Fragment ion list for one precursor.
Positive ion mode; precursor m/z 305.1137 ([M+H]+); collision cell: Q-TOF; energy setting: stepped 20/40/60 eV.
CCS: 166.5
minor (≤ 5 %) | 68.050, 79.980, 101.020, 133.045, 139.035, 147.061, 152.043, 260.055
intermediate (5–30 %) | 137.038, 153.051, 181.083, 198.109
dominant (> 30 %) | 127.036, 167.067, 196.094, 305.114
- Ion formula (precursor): C13H19F2N2O2S+
- Formula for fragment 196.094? C11H12F2N+
- Neutral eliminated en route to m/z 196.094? C2H7NO2S
- What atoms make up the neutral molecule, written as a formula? C13H18F2N2O2S
- Calculate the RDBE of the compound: 5
- Structure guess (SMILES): CCNS(=O)(=O)N1CCCC(c2cc(F)ccc2F)C1
- Library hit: 3-(2,5-difluorophenyl)-N-ethylpiperidine-1-sulfonamide
